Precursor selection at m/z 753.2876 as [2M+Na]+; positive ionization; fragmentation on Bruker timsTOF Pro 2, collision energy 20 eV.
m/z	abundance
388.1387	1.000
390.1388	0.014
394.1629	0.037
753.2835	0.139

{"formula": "C19H19N5O3"}
